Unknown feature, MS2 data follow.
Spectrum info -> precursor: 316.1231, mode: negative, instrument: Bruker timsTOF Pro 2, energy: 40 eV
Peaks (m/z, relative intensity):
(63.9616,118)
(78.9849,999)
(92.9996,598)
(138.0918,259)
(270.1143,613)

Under [M+HCOO]-, neutral M equals 316.1231 - 44.9982 = 271.1249 Da.
Mass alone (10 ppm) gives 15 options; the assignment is C13H21NO3S, error +2.5 ppm, RDBE 4.
Fragment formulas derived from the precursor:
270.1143 C13H20NO3S-, loss of formic acid from the adduct (CH2O2)
138.0918 C8H12NO-, loss of C6H10O4S
78.9849 CH3O2S-, loss of C13H19NO3
63.9616 O2S-, loss of C14H22NO3
Fragment-to-structure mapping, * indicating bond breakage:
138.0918 *NC(=O)C1C2CCCCC21
Correct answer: O=C(NC1CCCS(=O)(=O)C1)C1C2CCCCC21 with formula C13H21NO3S
